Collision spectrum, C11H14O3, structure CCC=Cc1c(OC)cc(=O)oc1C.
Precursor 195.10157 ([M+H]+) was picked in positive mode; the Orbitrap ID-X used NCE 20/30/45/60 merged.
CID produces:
strong (>30%): 195.10173
medium (5-30%): 91.05392 117.06965 68.99680 95.08522 79.05393 115.05397
weak (<5%): 135.08028
